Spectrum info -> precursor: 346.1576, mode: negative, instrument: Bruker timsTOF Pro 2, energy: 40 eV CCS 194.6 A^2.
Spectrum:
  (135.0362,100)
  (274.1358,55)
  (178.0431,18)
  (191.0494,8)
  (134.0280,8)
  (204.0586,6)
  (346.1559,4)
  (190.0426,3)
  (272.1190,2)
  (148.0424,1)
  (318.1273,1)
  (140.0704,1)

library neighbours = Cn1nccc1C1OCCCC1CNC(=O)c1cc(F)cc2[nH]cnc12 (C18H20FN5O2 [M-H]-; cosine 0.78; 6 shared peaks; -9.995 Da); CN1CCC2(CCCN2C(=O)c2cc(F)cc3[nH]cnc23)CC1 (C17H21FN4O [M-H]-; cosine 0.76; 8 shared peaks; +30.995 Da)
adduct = [M-H]-
formula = C18H22FN3O3
precursor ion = C18H21FN3O3-
fragments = 274.1358 C15H17FN3O-; 204.0586 C10H7FN3O-; 190.0426 C9H5FN3O-; 178.0431 C8H5FN3O-; 135.0362 C7H4FN2-
rdbe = 9
smiles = c1c(F)cc2[nH]cnc2c1C(=O)N1CCC(C(=O)OCC)(C(C)C)C1
